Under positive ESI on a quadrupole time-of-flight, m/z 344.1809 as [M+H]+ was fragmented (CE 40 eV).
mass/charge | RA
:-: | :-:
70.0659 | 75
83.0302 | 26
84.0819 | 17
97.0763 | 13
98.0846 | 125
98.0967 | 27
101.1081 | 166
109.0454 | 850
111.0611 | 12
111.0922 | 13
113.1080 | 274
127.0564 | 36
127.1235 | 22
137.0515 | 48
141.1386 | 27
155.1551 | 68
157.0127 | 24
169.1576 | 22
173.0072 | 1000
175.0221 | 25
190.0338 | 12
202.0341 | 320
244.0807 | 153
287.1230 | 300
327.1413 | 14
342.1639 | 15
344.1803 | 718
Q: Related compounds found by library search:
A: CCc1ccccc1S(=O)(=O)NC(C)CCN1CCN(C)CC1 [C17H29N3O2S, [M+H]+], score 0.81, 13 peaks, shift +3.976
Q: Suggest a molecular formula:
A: C16H26FN3O2S
Q: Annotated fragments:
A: 202.0341 C8H9FNO2S+; 173.0072 C7H6FO2S+; 109.0454 C7H6F+
Q: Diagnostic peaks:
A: 109.0454 = fluorobenzyl
Q: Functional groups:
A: tertiary amine, sulfonamide, benzene ring, piperazine, aryl fluoride
Q: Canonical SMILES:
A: C1CN(C)CCN1CC(C)CNS(=O)(=O)c1cc(C)cc(F)c1
